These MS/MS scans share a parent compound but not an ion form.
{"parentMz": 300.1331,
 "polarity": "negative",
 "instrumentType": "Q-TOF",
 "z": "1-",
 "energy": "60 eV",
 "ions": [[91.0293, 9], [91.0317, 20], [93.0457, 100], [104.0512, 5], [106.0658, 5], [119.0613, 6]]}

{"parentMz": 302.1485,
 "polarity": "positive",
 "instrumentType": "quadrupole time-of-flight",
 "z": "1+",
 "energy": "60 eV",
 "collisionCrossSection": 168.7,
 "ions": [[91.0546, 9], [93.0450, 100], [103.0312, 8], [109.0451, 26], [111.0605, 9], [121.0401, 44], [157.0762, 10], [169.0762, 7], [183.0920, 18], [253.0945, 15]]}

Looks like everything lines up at 301.1404 from 300.1331 as [M-H]-; 301.1412 from 302.1485 as [M+H]+ neutral.
Question: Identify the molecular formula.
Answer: C14H18F3N3O
Question: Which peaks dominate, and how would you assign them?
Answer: from the [M-H]- precursor, 119.0613 C7H7N2-; 93.0457 C5H5N2-; 91.0293 C5H3N2-
Question: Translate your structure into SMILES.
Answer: C1(C(F)(F)F)CCCC(Nc2ncccc2C(=O)NC)C1
